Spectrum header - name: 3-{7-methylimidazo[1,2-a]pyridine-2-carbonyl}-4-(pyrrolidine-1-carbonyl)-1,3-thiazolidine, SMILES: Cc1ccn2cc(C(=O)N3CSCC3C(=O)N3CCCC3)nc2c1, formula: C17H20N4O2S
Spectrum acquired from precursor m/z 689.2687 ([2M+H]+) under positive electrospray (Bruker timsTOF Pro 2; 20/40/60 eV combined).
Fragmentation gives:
159.056 Th, 429
246.071 Th, 345
274.064 Th, 1000
